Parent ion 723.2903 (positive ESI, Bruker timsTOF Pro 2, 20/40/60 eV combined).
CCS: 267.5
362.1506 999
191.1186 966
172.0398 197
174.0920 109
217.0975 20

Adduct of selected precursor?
[2M+H]+
Formula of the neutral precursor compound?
C21H19N3O3
rdbe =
14
Structure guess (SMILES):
NC(=O)C1CN(C(=O)c2c[nH]c(=O)c3ccccc23)CC1c1ccccc1
